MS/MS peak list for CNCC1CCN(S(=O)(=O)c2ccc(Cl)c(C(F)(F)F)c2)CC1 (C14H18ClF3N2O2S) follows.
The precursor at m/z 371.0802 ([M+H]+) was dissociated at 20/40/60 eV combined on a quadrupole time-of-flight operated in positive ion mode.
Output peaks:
82.0654 2 C5H8N+
96.0812 3 C6H10N+
97.0888 5 C6H11N+
178.9879 46
206.9938 13
242.9498 20 C7H3ClF3O2S+
271.9761 3 C8H6ClF3NO2S+
340.0386 100 C13H14ClF3NO2S+
371.0814 58 C14H19ClF3N2O2S+
